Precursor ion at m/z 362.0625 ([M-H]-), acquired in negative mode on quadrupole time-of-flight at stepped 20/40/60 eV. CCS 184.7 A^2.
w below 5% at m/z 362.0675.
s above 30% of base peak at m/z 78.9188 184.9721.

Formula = C15H18BrN5O
Groups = urea; pyridine; aryl bromide
Smiles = c1(Br)ccc(NC(=O)NCc2cccnc2N(C)C)nc1C
